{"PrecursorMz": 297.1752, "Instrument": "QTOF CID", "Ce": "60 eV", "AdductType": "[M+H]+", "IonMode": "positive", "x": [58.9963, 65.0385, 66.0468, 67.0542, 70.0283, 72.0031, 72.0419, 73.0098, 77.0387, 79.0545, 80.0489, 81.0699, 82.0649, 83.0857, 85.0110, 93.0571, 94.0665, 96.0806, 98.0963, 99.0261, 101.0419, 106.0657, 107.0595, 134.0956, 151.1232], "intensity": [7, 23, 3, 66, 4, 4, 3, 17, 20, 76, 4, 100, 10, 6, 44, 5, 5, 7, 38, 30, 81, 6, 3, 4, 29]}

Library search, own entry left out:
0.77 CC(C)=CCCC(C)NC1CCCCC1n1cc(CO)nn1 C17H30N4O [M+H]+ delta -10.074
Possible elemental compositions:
C14H24N4OS (+2.8 ppm), C13H26ClFN2O2 (+4.2 ppm), C11H28N4OS2 (-8.5 ppm); 18 CHNOPSFCl formulas within 10 ppm
Empirical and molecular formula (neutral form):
C14H24N4OS
Propose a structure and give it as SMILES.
OCc1cn(C2CCCCC2NC2CCSCC2)nn1
